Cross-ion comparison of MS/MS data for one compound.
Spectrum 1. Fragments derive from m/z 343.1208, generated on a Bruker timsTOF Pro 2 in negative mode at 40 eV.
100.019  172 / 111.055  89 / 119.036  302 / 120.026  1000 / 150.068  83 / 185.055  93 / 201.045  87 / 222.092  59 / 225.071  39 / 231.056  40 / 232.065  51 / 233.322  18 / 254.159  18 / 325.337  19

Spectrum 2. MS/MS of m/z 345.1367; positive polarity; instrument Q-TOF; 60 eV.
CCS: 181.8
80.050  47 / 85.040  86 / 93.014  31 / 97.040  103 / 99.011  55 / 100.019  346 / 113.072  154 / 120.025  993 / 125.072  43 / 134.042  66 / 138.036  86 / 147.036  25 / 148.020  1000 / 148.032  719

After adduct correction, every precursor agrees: 344.1281 from 343.1208 as [M-H]-; 344.1294 from 345.1367 as [M+H]+.
{"formula": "C17H17FN4O3", "fragments": "from the [M-H]- precursor, 232.065 C12H9FN2O2-; 150.068 C7H8N3O-; 120.026 C7H3FN-; 111.055 C5H7N2O-; 100.019 C7H2N-", "smiles": "CCn1cc(OC2COCC2NC(=O)c2ccc(F)c(C#N)c2)cn1"}
